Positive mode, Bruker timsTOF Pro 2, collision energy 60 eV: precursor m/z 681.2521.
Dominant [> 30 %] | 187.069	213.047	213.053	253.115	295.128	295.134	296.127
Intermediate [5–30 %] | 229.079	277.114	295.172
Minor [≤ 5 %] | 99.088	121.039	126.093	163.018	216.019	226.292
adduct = [2M+H]+
formula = C16H18F2N2O4
fragments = 213.047 C9H7F2N2O2+
smiles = CC(=O)Nc1cc(NC(=O)CC2(C(=O)O)CCCC2)c(F)cc1F
